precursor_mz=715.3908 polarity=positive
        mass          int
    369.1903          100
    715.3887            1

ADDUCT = [2M+Na]+
NEUTRAL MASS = 346.2005
FORMULA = C18H26N4O3
FRAGMENTS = 369.1903 C18H26N4NaO3+
INSTRUMENT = Bruker timsTOF Pro 2
COLLISION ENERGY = stepped 20/40/60 eV
CCS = 262.9
